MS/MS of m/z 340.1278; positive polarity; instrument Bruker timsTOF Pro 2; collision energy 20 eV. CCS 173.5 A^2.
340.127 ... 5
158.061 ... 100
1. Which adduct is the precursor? [M+H]+
2. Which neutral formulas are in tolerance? C11H22N3O7P (+2.9 ppm), C16H16F3N3O2 (+3.1 ppm), C11H17ClF3N7 (+5.7 ppm); 62 CHNOPSFCl formulas within 10 ppm
3. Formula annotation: C16H16F3N3O2
4. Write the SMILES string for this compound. c1c(C(=O)N2CC(C(N)=O)C(C(F)(F)F)C2)[nH]c2cc(C)ccc12
5. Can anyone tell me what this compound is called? (3S,4S)-1-(6-methyl-1H-indole-2-carbonyl)-4-(trifluoromethyl)pyrrolidine-3-carboxamide
